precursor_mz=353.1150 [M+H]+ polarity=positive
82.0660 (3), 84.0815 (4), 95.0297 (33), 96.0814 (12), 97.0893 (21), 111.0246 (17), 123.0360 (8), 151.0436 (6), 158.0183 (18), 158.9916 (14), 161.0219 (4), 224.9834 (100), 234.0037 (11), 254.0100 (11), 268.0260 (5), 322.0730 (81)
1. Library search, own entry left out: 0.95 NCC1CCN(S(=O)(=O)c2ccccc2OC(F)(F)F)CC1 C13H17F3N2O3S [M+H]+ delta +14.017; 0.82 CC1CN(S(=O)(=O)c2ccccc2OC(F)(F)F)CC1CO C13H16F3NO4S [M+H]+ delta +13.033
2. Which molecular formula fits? C14H19F3N2O3S
3. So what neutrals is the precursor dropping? CH5N (methylamine) to 322.0730
4. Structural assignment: CNCC1CCN(S(=O)(=O)c2ccccc2OC(F)(F)F)CC1
5. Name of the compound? methyl({1-[2-(trifluoromethoxy)benzenesulfonyl]piperidin-4-yl}methyl)amine
6. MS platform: Bruker timsTOF Pro 2
7. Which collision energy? 40 eV
8. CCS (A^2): 168.1
